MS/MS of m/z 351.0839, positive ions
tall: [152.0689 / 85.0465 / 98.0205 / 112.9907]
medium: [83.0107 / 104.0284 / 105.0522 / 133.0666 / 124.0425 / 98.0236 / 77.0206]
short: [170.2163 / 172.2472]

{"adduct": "[M+H]+", "neutral_mass": "350.0757", "formula": "C13H14ClF3N4O2", "precursor_ion": "C13H15ClF3N4O2+", "fragments": "152.0689 C6H9F3N+, 105.0522 C5H7F2+, 98.0205 C2H3F3N+, 83.0107 C2H2F3+, 77.0206 C3H3F2+", "smiles": "CC(=O)N1CC(NC(=O)c2ncncc2Cl)CCC1C(F)(F)F", "instrument": "Bruker timsTOF Pro 2", "collision_energy": "60 eV", "ccs": "172.5"}
